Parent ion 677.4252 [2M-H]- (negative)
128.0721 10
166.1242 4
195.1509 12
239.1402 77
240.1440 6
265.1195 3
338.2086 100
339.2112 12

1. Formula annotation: C17H29N3O4
2. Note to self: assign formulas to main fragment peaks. 338.2086 C17H28N3O4-; 265.1195 C13H17N2O4-; 239.1402 C12H19N2O3-; 195.1509 C11H19N2O-; 166.1242 C10H16NO-; 128.0721 C6H10NO2-
3. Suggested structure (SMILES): CC(C)CNC(=O)N1CCCC(C(=O)N2CCC(C(=O)O)CC2)C1
4. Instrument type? Bruker timsTOF Pro 2
5. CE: 60 eV
6. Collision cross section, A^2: 256.7
